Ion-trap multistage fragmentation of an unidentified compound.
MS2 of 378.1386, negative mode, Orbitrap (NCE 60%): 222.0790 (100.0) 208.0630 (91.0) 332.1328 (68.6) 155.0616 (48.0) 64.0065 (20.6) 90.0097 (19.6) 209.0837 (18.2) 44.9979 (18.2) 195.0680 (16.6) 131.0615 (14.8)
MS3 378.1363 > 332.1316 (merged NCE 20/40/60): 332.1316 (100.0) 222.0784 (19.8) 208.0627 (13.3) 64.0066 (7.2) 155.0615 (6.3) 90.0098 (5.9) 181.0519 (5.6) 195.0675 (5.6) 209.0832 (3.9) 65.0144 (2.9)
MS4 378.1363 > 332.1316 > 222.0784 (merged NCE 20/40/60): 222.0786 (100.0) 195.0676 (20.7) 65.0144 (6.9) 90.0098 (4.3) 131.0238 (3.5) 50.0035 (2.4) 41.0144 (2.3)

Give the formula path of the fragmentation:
C20H17FN5O2- -(CH2O2)-> C19H15FN5- -(C7H7F)-> C12H8N5-
{"adduct": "[M+HCOO]-", "formula": "C19H16FN5", "smiles": "c1nn(-c2ccccc2C)c2ncnc(NCc3ccc(F)cc3)c12"}
